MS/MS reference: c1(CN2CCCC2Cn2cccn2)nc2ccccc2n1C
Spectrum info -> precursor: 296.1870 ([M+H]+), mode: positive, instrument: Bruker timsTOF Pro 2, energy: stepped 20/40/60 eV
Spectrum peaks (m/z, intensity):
69.0701 2%
77.0387 4%
81.0577 3%
84.0812 5%
94.0653 2%
96.0810 100%
128.0497 2%
145.0765 53%
164.1187 40%
213.1133 4%
228.1498 11%
296.1874 68%
CCS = 167.0
